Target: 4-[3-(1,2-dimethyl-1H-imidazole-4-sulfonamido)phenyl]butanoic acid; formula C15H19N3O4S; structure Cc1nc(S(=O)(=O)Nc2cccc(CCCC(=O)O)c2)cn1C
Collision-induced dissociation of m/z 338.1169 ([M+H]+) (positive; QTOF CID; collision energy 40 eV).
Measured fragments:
m/z=95.0610; height=14; ion=C5H7N2+
m/z=97.0766; height=27; ion=C5H9N2+
m/z=106.0657; height=17; ion=C7H8N+
m/z=107.0737; height=100; ion=C7H9N+
m/z=119.0738; height=37; ion=C8H9N+
m/z=120.0816; height=81; ion=C8H10N+
m/z=132.0811; height=8; ion=C9H10N+
m/z=133.0530; height=11
m/z=159.0232; height=43
m/z=160.0766; height=8; ion=C10H10NO+
m/z=161.0842; height=60; ion=C10H11NO+
m/z=179.0944; height=48; ion=C10H13NO2+
